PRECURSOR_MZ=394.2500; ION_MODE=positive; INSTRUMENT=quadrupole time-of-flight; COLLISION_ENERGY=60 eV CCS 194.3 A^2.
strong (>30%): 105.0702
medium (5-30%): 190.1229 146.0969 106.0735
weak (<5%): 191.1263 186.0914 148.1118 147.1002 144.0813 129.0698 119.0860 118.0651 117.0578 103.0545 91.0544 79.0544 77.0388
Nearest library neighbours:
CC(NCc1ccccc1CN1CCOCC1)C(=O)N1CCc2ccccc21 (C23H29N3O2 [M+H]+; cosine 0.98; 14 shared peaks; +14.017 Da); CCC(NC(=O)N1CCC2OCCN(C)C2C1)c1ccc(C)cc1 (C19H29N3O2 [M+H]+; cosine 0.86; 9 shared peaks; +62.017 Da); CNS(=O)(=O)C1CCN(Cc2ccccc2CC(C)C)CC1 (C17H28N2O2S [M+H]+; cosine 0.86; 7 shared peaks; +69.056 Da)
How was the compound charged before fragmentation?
[M+H]+
exact_mass_neutral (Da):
393.2416
Which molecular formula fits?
C24H31N3O2
Main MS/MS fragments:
190.1229 C12H16NO+, 146.0969 C10H12N+, 118.0651 C8H8N+, 105.0702 C8H9+, 103.0545 C8H7+, 79.0544 C6H7+, 77.0388 C6H5+
Structure, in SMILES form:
CC(NCc1ccccc1CN1CCOCC1)C(=O)N1CCCc2ccccc21
